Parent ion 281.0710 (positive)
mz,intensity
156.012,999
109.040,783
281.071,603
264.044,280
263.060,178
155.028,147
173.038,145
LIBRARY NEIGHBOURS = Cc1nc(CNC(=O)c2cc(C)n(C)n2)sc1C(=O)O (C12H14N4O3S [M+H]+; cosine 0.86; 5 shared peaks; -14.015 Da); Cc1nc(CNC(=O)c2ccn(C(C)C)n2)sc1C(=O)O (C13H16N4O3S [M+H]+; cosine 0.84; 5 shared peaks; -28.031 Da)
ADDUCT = [M+H]+
FORMULA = C11H12N4O3S
SMILES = Cc1cc(C(=O)NCc2nc(C)c(C(=O)O)s2)n[nH]1
INSTRUMENT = Bruker timsTOF Pro 2
COLLISION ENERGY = 20 eV
CCS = 163.1
